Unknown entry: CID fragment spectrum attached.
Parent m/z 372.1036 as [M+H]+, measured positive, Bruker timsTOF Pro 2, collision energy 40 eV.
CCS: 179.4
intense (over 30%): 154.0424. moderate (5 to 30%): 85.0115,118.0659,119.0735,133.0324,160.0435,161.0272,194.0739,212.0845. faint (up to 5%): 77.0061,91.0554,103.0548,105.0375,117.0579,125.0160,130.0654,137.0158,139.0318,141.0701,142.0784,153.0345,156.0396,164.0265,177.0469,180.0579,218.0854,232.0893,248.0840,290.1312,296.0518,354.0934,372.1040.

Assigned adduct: [M+H]+. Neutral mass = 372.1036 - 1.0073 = 371.0963 Da.
Of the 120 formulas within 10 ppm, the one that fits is C17H22ClNO4S (+1.4 ppm, RDBE 7).
Fragment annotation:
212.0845 C11H15ClNO+, loss of C6H8O3S
194.0739 C11H13ClN+, loss of C6H10O4S
161.0272 C6H9O3S+, loss of C11H14ClNO
160.0435 C6H10NO2S+, loss of C11H13ClO2
154.0424 C8H9ClN+, loss of C9H14O4S
119.0735 C8H9N+, loss of C9H14ClO4S
85.0115 C4H5S+, loss of C13H18ClNO4
Thus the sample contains 2-[2-(3-chlorophenyl)-5-methylmorpholine-4-carbonyl]-1lambda6-thiane-1,1-dione (C17H22ClNO4S), drawn as c1ccc(Cl)cc1C1CN(C(=O)C2CCCCS2(=O)=O)C(C)CO1.
